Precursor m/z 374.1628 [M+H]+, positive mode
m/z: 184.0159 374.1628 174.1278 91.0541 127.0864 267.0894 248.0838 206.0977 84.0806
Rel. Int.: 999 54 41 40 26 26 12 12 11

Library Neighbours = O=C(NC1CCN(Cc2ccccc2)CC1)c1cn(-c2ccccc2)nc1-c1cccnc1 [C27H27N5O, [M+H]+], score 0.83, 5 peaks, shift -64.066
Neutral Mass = 373.1557
Formula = C20H24ClN3O2
Fragments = 184.0159 C8H7ClNO2+, 174.1278 C12H16N+, 91.0541 C7H7+
Diagnostic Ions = 91.0541 = benzyl/tropylium
Smiles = COc1cc(N)c(Cl)cc1C(=O)NC1CCN(Cc2ccccc2)CC1
Name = Clebopride
Instrument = Orbitrap ID-X
Collision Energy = NCE 30%
